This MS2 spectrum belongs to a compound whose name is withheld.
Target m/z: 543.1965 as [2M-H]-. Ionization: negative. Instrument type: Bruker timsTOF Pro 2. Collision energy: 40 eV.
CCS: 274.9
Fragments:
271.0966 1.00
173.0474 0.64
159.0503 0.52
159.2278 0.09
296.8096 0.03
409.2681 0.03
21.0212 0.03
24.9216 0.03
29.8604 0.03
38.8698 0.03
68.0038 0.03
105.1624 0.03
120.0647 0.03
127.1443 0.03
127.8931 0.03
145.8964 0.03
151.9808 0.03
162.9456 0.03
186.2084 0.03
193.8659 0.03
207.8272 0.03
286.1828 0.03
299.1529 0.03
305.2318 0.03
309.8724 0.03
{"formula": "C12H12N6O2", "smiles": "CC(C)(C(N)=O)c1nc(-c2ccc3[nH]nnc3c2)no1"}
